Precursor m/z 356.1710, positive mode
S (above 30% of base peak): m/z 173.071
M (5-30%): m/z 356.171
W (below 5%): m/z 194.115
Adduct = [M+H]+
Candidate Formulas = C14H25F3N3O2P (+0.2 ppm), C13H21F4N5O2 (+1.6 ppm), C18H21N5O3 (-2.0 ppm), C11H26FN7OS2 (+3.6 ppm), C16H20F3N5O (+4.9 ppm); 26 CHNOPSFCl formulas within 5 ppm
Formula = C18H21N5O3
Precursor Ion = C18H22N5O3+
Groups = amide, imide, aniline nitrogen, nitrile, urea, benzene ring, piperidine
Smiles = CN1C(=O)NC2(CCN(C(=O)c3cc(C#N)cc(N(C)C)c3)CC2)C1=O
Instrument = Orbitrap ID-X
Collision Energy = NCE 20%
